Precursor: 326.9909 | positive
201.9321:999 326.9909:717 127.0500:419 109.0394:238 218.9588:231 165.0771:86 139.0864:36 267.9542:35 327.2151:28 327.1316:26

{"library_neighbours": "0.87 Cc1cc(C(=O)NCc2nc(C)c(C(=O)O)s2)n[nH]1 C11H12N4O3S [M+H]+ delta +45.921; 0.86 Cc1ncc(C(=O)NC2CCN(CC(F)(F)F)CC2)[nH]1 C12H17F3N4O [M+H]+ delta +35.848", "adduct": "[M+H]+", "neutral_mass": "325.9837", "formula": "C11H11BrN4OS", "name": "N'-[1-(5-bromo-2-thienyl)ethylidene]-3-methyl-1H-pyrazole-5-carbohydrazide", "smiles": "CC(=NNC(=O)c1cc(C)[nH]n1)c1ccc(Br)s1", "instrument": "Orbitrap ID-X", "collision_energy": "NCE 20%"}
